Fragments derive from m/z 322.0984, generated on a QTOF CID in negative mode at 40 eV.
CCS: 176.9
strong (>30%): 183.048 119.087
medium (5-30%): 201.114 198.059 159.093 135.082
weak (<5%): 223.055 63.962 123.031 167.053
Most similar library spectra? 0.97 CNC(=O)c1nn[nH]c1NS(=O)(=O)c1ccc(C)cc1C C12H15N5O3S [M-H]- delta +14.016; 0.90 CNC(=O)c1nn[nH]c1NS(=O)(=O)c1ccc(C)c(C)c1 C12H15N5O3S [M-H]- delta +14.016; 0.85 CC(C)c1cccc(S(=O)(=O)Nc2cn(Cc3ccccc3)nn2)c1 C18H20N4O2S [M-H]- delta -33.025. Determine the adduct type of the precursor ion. [M-H]-. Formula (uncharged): C13H17N5O3S. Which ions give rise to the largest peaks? 198.059 C9H12NO2S-; 183.048 C9H11O2S-; 123.031 C4H3N4O-; 119.087 C9H11-; 63.962 O2S-. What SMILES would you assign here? CCCc1ccc(S(=O)(=O)Nc2[nH]nnc2C(=O)NC)cc1.
